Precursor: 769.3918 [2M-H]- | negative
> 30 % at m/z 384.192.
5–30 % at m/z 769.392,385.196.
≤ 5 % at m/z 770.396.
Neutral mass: 385.2002
Best-fit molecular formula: C21H27N3O4
Instrument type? Bruker timsTOF Pro 2
Which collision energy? 20 eV
CCS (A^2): 270.7
